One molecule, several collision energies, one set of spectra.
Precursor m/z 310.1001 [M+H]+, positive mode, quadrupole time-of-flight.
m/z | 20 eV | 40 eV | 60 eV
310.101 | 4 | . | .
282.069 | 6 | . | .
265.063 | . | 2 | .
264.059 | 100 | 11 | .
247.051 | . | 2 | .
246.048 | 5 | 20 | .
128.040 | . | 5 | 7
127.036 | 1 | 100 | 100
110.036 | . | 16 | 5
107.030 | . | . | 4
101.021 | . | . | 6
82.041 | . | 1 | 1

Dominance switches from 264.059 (C12H8F2N3O2+) to 127.036 (C7H5F2+) across the collision energy range.
fragments: 264.059 C12H8F2N3O2+, 246.048 C12H6F2N3O+, 127.036 C7H5F2+
formula: C14H13F2N3O3
smiles: CCOC(=O)c1cc(NC(=O)Cc2ccc(F)c(F)c2)[nH]n1
